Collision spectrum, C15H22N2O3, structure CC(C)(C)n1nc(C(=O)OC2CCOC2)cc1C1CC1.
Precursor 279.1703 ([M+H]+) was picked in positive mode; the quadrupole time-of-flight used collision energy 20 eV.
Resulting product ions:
153.0662  1.00
223.1084  0.80
135.0557  0.80
71.0493  0.41
191.1182  0.08
279.1711  0.04
Collision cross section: 170.9
